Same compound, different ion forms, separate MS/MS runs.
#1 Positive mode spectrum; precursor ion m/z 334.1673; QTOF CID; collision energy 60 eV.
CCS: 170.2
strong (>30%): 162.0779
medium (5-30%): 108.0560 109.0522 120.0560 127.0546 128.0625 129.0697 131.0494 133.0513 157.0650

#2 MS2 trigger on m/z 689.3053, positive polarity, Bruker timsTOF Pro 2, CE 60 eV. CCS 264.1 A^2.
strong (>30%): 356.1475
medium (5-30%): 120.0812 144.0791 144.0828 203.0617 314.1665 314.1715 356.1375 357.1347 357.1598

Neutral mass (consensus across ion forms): 333.1600 from 334.1673 as [M+H]+, 333.1580 from 689.3053 as [2M+Na]+
Suggest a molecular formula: C19H19N5O. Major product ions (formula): from the [M+H]+ precursor, 162.0779 C7H8N5+, 157.0650 C11H9O+, 129.0697 C10H9+, 128.0625 C10H8+, 127.0546 C10H7+. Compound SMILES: Cc1cc(N2CCCC3(C=Cc4ccccc4O3)C2)n2ncnc2n1.
